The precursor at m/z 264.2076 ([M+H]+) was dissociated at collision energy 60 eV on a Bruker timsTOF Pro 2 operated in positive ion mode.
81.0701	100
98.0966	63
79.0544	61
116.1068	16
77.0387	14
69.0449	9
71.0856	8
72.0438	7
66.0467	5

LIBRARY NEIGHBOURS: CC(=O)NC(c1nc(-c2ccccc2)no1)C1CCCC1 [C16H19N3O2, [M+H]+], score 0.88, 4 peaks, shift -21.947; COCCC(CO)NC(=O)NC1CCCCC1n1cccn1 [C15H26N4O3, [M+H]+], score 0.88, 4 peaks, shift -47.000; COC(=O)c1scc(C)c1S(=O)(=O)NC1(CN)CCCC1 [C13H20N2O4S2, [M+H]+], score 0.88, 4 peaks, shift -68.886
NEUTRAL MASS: 263.1998
FORMULA: C15H25N3O
FRAGMENTS: 98.0966 C6H12N+; 81.0701 C6H9+; 79.0544 C6H7+
GROUPS: amide, pyrazole
SMILES: CCC(CC)C(=O)NC1CCCCC1n1cccn1
